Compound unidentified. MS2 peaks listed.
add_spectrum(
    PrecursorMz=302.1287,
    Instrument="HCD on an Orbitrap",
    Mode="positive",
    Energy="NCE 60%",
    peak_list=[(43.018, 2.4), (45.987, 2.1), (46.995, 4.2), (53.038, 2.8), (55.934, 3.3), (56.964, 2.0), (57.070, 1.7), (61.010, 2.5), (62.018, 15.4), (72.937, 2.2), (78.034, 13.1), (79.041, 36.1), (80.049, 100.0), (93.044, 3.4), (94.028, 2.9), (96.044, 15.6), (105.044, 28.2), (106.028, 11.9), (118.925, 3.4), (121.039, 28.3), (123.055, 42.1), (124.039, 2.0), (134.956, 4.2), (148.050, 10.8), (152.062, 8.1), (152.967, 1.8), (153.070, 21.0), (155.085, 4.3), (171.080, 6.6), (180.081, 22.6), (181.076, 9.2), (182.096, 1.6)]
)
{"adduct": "[M+H]+", "precursor_ion": "C19H16N3O+", "fragments": "123.055 C6H7N2O+, 121.039 C6H5N2O+, 105.044 C6H5N2+, 80.049 C5H6N+, 79.041 C5H5N+", "formula": "C19H15N3O", "rdbe": "14", "smiles": "O=C(NN=Cc1ccc2c3c(cccc13)CC2)c1cccnc1"}
